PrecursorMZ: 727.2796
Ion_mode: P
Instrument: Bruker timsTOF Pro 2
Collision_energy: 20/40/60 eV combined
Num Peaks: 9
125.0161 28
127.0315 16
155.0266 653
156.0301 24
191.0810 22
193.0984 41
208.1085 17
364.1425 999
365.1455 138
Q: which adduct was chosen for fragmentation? [2M+H]+. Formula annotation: C18H22ClN3O3. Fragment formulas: 364.1425 C18H23ClN3O3+, 155.0266 C8H8ClO+. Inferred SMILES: C1c2c(C(=O)NCc3c(Cl)cccc3OC)nn(C)c2C(C)OC1C.
